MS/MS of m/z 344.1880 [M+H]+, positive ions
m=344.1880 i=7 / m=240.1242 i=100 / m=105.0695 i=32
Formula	C21H21N5
Fragments	240.1242 C13H14N5+, 105.0695 C8H9+
Smiles	CCc1ccc(Nc2ncnc3c2cnn3Cc2ccc(C)cc2)cc1
Instrument	Orbitrap ID-X
Collision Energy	45% (normalized)
